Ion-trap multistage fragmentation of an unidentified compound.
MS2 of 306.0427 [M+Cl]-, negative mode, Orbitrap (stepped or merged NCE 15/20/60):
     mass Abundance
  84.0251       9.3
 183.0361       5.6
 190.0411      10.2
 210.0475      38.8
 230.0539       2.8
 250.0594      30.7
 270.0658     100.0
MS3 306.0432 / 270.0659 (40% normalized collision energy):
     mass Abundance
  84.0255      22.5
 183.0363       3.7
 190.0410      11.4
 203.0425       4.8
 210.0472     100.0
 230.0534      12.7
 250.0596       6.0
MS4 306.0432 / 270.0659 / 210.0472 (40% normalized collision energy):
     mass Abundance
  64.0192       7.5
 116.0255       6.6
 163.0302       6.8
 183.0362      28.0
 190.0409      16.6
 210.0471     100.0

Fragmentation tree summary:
C12H9ClF4N3-, minus ClH gives C12H8F4N3-, minus F3H3 gives C12H5FN3-
{"formula": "C12H9F4N3", "smiles": "Fc1ccc2ncnc(NC3CC3C(F)(F)F)c2c1"}
